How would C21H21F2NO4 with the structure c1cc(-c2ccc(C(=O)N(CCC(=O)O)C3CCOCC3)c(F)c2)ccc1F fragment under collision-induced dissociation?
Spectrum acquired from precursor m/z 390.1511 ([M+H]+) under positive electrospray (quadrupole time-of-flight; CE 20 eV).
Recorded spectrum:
390.152,11 <C21H22F2NO4+>
372.141,12 <C21H20F2NO3+>
306.094,24 <C16H14F2NO3+>
288.083,22 <C16H12F2NO2+>
246.073,2 <C14H10F2NO+>
217.046,100 <C13H7F2O+>
156.103,3 <C8H14NO2+>
114.092,7 <C6H12NO+>
CCS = 192.8
